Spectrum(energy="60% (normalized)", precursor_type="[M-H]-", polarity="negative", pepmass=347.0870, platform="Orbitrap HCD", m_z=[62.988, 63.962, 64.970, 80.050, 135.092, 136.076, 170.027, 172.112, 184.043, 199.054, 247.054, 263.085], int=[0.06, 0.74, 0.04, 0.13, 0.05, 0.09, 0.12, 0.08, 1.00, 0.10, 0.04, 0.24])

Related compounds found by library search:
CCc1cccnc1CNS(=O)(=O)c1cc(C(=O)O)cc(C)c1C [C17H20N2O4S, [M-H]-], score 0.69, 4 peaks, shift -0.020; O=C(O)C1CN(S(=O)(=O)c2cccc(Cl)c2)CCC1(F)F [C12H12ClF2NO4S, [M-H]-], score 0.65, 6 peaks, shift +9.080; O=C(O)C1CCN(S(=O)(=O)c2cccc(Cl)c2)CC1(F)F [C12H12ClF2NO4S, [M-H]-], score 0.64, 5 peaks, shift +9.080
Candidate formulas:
C14H21ClF4OS (+1.4 ppm), C12H24Cl2FN2O2P (+1.8 ppm), C14H18F2N2O4S (-3.6 ppm), C16H16N2O7 (-4.2 ppm), C18H18FO4P (+4.6 ppm); 54 CHNOPSFCl formulas within 5 ppm
Elemental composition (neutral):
C14H18F2N2O4S
Assigned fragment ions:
64.970 HO2S-, 63.962 O2S-
Note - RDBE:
6
Structure, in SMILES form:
c1ccc(S(=O)(=O)N2CCC(F)(F)C(C(=O)O)C2)cc1N(C)C
